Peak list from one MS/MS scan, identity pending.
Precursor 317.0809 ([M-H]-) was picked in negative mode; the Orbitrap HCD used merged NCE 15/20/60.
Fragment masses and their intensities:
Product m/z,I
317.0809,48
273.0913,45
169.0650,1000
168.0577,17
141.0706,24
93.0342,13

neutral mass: 318.0892
precursor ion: C20H13O4-
fragments: 273.0913 C19H13O2-; 169.0650 C12H9O-
neutral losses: CO2 (carbon dioxide) to 273.0913
formula: C20H14O4
rdbe: 14
class: Benzophenones
groups: carboxylic acid; ketone; phenol; benzene ring
name: Fendizoic acid
smiles: O=C(O)c1ccccc1C(=O)c1ccc(O)c(-c2ccccc2)c1
